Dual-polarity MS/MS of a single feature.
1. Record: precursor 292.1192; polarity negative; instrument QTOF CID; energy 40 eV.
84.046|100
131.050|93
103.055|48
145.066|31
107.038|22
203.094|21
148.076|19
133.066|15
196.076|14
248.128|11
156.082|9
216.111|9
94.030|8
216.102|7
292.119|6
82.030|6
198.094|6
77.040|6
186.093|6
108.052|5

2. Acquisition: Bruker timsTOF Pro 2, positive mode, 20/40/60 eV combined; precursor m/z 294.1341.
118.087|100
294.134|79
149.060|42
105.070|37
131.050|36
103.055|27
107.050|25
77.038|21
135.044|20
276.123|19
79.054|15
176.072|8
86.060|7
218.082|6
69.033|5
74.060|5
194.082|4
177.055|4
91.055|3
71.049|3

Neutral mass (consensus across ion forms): 293.1265 from 292.1192 as [M-H]-; 293.1268 from 294.1341 as [M+H]+
Chemical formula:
C15H19NO5
Which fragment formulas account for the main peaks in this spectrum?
from the [M-H]- precursor, 145.066 C10H9O-, 131.050 C9H7O-, 107.038 C6H5NO-, 103.055 C8H7-, 84.046 C4H6NO-
What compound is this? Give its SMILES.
COC1COCC1NC(=O)CCc1ccc(C(=O)O)cc1
